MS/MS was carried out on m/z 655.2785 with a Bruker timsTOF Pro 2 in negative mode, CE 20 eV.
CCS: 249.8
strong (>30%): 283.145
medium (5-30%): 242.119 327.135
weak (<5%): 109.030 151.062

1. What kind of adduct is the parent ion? [2M-H]-
2. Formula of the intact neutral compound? C18H20N2O4
3. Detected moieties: carboxylic acid; amide; benzene ring
4. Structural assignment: C1(C(=O)O)CCN(C(=O)C(C)c2c(C)noc2C)c2ccccc21
5. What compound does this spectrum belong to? 1-[2-(3,5-dimethyl-1,2-oxazol-4-yl)propanoyl]-1,2,3,4-tetrahydroquinoline-4-carboxylic acid
